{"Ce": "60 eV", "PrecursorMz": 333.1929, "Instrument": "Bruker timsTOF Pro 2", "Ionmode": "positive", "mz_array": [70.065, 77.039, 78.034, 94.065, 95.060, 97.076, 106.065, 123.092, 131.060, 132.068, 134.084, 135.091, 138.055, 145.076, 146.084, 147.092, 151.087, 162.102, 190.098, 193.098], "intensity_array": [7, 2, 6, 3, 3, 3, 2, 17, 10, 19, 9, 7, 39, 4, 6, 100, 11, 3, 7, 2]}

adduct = [M+H]+
neutral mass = 332.1848
precursor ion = C17H25N4O3+
fragments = 151.087 C8H11N2O+; 147.092 C9H11N2+; 138.055 C7H8NO2+; 132.068 C8H8N2+; 123.092 C7H11N2+
formula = C17H24N4O3
rdbe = 8
groups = amide; methoxy; pyrrolidine; imidazole
smiles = COC1CC(c2nc(C)c(C)[nH]2)N(C(=O)c2cc(C(C)C)on2)C1
name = 3-[(2S,4R)-2-(4,5-dimethyl-1H-imidazol-2-yl)-4-methoxypyrrolidine-1-carbonyl]-5-(propan-2-yl)-1,2-oxazole
